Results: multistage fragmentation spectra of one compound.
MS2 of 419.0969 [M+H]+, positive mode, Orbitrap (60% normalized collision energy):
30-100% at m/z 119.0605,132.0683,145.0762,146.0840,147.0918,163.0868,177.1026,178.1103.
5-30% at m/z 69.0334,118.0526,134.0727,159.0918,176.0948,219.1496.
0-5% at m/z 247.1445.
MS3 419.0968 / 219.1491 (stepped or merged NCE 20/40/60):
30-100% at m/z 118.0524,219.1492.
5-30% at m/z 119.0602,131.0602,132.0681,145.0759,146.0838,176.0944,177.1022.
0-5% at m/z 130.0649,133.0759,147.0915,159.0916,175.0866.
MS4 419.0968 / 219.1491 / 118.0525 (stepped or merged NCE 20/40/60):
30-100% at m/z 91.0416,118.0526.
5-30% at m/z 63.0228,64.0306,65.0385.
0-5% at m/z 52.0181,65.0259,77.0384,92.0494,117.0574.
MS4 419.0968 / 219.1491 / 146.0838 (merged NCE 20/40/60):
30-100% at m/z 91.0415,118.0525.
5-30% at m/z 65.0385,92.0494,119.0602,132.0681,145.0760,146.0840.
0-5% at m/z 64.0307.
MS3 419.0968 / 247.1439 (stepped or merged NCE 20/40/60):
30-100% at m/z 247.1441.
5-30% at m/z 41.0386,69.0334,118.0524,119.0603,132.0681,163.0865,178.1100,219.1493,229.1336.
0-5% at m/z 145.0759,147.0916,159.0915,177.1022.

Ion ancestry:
C20H24BrN2O3+, minus C7H5BrO2 gives C13H19N2O+, minus C6H13O gives C7H6N2+
C20H24BrN2O3+, minus C7H5BrO2 gives C13H19N2O+, minus C4H9O gives C9H10N2+
C20H24BrN2O3+, minus C6H5BrO gives C14H19N2O2+
- From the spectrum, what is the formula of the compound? C20H23BrN2O3
- Candidate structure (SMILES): CC(C)(Oc1ccc(Br)cc1)C(=O)Nc1ccccc1N1CCOCC1
